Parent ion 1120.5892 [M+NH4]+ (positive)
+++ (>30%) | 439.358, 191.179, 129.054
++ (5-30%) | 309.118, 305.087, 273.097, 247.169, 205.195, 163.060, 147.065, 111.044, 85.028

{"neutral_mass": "1102.5560", "formula": "C54H86O23", "fragments": "163.060 C6H11O5+, 147.065 C6H11O4+, 129.054 C6H9O3+, 111.044 C6H7O2+, 85.028 C4H5O2+", "class": "Prenol lipids / Terpene glycosides", "np_class": "Terpenoids > Triterpenoids > Oleanane triterpenoids", "smiles": "CC1OC(OC2C(C(=O)O)OC(OC3CCC4(C)C(CCC5(C)C4CC=C4C6CC(C)(C)CCC6(C(=O)OC6OC(CO)C(O)C(O)C6O)CCC45C)C3(C)C)C(OC3OC(CO)C(O)C(O)C3O)C2O)C(O)C(O)C1O", "reported_from": "Schefflera arboricola", "instrument": "Orbitrap ID-X", "collision_energy": "NCE 20"}
